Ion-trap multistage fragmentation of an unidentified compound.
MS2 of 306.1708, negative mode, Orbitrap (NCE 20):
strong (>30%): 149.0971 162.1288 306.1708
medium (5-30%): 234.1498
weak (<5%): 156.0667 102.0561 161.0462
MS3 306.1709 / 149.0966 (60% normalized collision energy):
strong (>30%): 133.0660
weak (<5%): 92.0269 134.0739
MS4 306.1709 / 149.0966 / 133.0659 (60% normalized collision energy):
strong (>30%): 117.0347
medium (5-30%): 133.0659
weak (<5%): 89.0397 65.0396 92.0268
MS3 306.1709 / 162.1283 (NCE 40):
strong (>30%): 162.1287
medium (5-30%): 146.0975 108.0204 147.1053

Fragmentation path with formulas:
C17H24NO4-, minus C7H11NO3 gives C10H13O-, minus CH4 gives C9H9O-
C17H24NO4-, minus C6H8O4 gives C11H16N-
Q: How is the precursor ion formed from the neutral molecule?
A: [M-H]-
Q: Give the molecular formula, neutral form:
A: C17H25NO4
Q: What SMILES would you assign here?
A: CC(Oc1cccc(C(C)(C)C)c1)C(=O)N(C)CCC(=O)O
